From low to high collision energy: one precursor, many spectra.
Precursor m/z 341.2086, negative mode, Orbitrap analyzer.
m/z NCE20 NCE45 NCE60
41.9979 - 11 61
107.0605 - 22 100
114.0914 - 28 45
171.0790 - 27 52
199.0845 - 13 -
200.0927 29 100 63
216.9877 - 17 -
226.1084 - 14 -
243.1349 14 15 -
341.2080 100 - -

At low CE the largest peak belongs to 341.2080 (C18H25N6O-); by high CE, 107.0605 (C6H7N2-) is largest.
Q: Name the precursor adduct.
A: [M-H]-
Q: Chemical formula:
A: C18H26N6O
Q: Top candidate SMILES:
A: CCC(CC)C(=O)NCCNc1ccc(Nc2cccc(C)n2)nn1
